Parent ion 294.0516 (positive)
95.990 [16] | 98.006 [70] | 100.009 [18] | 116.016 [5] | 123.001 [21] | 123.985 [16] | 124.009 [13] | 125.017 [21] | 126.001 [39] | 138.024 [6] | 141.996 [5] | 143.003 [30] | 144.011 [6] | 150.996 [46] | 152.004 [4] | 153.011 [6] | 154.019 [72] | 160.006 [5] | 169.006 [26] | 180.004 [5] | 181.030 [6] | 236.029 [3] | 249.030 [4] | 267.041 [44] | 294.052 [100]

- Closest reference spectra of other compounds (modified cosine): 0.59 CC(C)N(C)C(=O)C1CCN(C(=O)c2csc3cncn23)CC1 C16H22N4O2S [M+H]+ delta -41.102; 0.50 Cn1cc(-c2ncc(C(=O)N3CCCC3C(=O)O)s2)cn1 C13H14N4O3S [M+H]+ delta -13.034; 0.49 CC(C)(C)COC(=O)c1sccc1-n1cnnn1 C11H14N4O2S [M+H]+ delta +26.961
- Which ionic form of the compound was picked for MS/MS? [M+H]+
- Identify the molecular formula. C10H10F3N3O2S
- Which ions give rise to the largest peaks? 153.011 C6H5N2OS+; 150.996 C6H3N2OS+; 125.017 C5H5N2S+; 124.009 C5H4N2S+; 123.001 C5H3N2S+
- What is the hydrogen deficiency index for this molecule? 6
- Report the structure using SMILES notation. CC(O)(CNC(=O)c1csc2cncn12)C(F)(F)F
- MS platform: Orbitrap ID-X
- CE: NCE 45%
